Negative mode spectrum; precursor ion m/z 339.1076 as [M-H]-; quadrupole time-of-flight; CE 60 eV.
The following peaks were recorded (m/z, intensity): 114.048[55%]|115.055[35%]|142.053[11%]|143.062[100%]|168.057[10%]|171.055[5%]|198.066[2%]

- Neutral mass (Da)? 340.1147
- Precursor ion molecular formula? C15H14F3N4O2-
- Fragmentation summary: 171.055 C10H7N2O-; 168.057 C10H6N3-; 143.062 C9H7N2-; 142.053 C9H6N2-
- What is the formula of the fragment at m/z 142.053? C9H6N2-
- Which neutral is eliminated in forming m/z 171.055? C5H7F3N2O
- So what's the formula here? C15H15F3N4O2
- What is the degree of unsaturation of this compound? 9
- Functional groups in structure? amide; benzene ring; pyrazole; trifluoromethyl
- Resolved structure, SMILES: CN(CC(F)(F)F)C(=O)CNC(=O)c1c[nH]nc1-c1ccccc1
- What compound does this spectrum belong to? N-methyl-2-[(3-phenyl-1H-pyrazol-4-yl)formamido]-N-(2,2,2-trifluoroethyl)acetamide
